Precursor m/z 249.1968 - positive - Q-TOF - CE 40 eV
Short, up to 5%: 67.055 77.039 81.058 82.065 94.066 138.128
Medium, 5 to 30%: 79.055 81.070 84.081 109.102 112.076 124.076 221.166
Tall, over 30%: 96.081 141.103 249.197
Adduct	[M+H]+
Neutral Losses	C2H4 (ethylene) to 221.166
Formula	C15H24N2O
Rdbe	5
Smiles	O=C(NC1(C2CCC2)CCC1)C12CCN(CC1)C2
